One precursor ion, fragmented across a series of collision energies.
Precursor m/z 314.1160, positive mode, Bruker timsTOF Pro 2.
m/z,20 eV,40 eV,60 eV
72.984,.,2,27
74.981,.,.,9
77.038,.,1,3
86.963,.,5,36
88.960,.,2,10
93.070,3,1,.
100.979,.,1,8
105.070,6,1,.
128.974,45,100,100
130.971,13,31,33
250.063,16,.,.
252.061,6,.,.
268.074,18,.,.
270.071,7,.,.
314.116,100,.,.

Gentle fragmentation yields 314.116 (C15H21ClNO4+) as the main ion, while stronger fragmentation makes 128.974 (C5H2ClO2+) the main ion.
Question: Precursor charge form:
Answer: [M+H]+
Question: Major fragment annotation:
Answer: 268.074 C13H15ClNO3+, 250.063 C13H13ClNO2+, 128.974 C5H2ClO2+, 72.984 C3H2Cl+
Question: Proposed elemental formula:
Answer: C15H20ClNO4
Question: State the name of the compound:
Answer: 7-(2-chlorofuran-3-carbonyl)-3-ethoxy-7-azaspiro[3.5]nonan-1-ol
Question: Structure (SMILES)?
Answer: CCOC1CC(O)C12CCN(C(=O)c1ccoc1Cl)CC2
